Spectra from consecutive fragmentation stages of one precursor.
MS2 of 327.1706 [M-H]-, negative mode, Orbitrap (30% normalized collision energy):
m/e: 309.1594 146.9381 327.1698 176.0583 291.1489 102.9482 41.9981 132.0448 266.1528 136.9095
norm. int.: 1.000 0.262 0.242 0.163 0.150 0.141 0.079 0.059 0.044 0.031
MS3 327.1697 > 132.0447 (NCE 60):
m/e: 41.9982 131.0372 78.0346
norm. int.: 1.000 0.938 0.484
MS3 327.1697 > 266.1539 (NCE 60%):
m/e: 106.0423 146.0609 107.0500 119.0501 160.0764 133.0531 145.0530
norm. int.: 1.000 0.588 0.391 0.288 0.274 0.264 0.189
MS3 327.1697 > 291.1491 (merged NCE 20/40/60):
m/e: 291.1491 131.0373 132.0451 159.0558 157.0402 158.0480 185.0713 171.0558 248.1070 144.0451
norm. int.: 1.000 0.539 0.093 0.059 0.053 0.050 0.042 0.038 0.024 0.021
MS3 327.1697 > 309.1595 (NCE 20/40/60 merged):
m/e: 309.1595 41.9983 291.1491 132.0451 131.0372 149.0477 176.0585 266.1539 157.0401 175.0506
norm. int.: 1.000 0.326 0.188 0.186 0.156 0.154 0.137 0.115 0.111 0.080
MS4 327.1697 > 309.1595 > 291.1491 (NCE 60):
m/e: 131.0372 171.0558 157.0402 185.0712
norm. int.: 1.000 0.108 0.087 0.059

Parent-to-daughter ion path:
C19H23N2O3- -(C11H17NO2)-> C8H6NO-
C19H23N2O3- -(CH3NO2)-> C18H20NO-
C19H23N2O3- -(H4O2)-> C19H19N2O-
C19H23N2O3- -(H2O)-> C19H21N2O2- -(H2O)-> C19H19N2O-
formula	C19H24N2O3
name	labetalol
smiles	CC(CCc1ccccc1)NCC(O)c1ccc(O)c(C(N)=O)c1
